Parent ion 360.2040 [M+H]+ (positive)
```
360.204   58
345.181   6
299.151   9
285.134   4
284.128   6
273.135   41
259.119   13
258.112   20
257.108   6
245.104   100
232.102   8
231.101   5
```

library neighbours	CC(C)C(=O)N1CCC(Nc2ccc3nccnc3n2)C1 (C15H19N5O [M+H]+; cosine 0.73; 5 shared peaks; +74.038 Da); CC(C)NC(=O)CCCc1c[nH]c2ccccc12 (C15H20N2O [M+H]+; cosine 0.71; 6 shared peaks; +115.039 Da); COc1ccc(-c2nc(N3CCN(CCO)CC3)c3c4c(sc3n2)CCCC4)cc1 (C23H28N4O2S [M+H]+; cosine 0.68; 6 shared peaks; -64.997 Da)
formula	C18H25N5O3
rdbe	9
name	2-(4-{6-[(2,4-dimethoxyphenyl)amino]pyrimidin-4-yl}piperazin-1-yl)ethan-1-ol
smiles	N1(CCO)CCN(c2cc(Nc3ccc(OC)cc3OC)ncn2)CC1
instrument	Bruker timsTOF Pro 2
collision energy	40 eV
ccs	195.3
